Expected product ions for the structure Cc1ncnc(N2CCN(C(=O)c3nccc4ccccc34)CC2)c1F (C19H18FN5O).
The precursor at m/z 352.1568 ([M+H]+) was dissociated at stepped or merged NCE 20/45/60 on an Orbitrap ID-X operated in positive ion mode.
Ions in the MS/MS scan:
Tall (30-100%) | 128.049 [C9H6N+] / 146.060 / 154.077 [C7H9FN3+] / 352.156 [C19H19FN5O+]
Medium (5-30%) | 127.066 / 199.087 [C12H11N2O+]
Short (0-5%) | 72.080 [C4H10N+] / 168.081 / 174.055 / 195.092 [C13H11N2+] / 225.103 [C14H13N2O+]
